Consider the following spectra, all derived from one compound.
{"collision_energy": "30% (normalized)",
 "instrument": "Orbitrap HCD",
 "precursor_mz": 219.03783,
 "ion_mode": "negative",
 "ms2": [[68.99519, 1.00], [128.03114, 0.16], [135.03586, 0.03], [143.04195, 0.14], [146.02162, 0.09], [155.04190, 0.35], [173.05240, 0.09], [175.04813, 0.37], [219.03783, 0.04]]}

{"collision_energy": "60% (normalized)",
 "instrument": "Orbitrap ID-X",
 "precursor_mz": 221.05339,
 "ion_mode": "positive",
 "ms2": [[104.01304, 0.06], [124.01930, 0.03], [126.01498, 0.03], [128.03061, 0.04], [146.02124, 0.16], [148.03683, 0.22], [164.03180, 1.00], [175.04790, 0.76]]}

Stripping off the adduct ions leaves 220.0451 from 219.03783 as [M-H]-; 220.0461 from 221.05339 as [M+H]+.
Formula	C8H7F3N2O2
Fragments	from the [M-H]- precursor, 175.04813 C7H6F3N2-; 155.04190 C7H5F2N2-; 143.04195 C6H5F2N2-; 128.03114 C6H4F2N-; 68.99519 CF3-
Smiles	O=C(O)CNc1ccc(C(F)(F)F)cn1
